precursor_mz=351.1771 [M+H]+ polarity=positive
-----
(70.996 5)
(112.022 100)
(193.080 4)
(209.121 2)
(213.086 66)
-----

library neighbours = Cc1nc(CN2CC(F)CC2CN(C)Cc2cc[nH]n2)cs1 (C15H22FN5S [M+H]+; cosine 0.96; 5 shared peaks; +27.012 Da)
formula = C16H23FN6S
precursor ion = C16H24FN6S+
fragments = 213.086 C10H14FN2S+; 193.080 C10H13N2S+; 112.022 C5H6NS+
groups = tertiary amine, pyrrolidine, thiazole, pyrimidine
smiles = C1C(F)CC(CN(C)Cc2nccc(N)n2)N1Cc1csc(C)n1
instrument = Bruker timsTOF Pro 2
collision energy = 40 eV
ccs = 177.2
